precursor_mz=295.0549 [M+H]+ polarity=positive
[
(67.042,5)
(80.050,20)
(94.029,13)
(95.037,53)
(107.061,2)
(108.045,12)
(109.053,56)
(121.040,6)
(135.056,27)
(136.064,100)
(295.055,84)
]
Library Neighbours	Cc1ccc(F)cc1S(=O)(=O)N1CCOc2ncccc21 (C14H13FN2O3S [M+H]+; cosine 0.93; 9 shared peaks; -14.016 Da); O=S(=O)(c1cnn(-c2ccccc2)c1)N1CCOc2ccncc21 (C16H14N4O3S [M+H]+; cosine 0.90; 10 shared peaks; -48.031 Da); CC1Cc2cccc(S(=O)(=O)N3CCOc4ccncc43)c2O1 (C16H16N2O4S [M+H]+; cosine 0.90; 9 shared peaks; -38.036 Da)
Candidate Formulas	C13H11FN2O3S (+0.6 ppm), C11H13F3N2S2 (+1.4 ppm), C13H9ClF2N4 (-2.6 ppm), C8H6F4N6O2 (-4.1 ppm), C8H14N4O4S2 (+6.7 ppm); 67 CHNOPSFCl formulas within 10 ppm
Formula	C13H11FN2O3S
Smiles	O=S(=O)(c1ccccc1F)N1CCOc2ncccc21
Instrument	Bruker timsTOF Pro 2
Collision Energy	20/40/60 eV combined
Ccs	156.6
